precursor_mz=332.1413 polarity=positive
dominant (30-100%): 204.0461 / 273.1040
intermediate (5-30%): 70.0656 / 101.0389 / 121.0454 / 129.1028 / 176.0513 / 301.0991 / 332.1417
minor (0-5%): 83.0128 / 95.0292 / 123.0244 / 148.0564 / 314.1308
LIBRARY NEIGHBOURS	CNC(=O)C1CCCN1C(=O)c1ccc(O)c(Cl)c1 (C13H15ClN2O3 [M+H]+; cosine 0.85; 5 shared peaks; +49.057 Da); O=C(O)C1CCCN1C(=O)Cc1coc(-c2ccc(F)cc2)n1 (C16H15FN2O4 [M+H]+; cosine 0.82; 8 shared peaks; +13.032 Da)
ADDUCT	[M+H]+
FORMULA	C17H18FN3O3
FRAGMENTS	273.1040 C15H14FN2O2+, 204.0461 C11H7FNO2+, 70.0656 C4H8N+
GROUPS	amide, benzene ring, pyrrolidine, aryl fluoride
SMILES	CNC(=O)C1CCCN1C(=O)Cc1coc(-c2ccc(F)cc2)n1
INSTRUMENT	Bruker timsTOF Pro 2
COLLISION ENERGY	20/40/60 eV combined
CCS	172.6
